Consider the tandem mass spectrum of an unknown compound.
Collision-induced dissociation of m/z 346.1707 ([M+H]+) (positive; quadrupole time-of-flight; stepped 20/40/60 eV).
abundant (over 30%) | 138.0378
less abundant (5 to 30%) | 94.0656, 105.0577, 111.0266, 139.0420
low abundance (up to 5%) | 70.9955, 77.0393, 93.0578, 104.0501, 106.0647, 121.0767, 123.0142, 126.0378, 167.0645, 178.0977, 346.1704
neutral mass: 345.1623
fragments: 138.0378 C7H8NS+, 105.0577 C7H7N+, 94.0656 C6H8N+
formula: C17H23N5OS
rdbe: 9
groups: lactam; secondary amine; pyrazole; thiazole
smiles: CN1C(=O)CC(CNCc2cnc(C3CC3)s2)C1c1cnn(C)c1
